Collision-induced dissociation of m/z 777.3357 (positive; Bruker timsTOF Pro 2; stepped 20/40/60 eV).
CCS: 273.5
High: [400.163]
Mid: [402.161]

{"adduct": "[2M+Na]+", "formula": "C17H24ClN7O"}
